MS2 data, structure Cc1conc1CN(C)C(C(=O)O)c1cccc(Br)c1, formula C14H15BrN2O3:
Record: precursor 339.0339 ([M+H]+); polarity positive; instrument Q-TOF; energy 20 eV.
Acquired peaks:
Faint (0-5%): 134.037 [C8H6O2+], 212.955 [C8H6BrO2+]
Moderate (5-30%): 339.034 [C14H16BrN2O3+], 127.087 [C6H11N2O+], 255.997 [C10H11BrNO2+]
Intense (30-100%): 293.029 [C13H14BrN2O+]
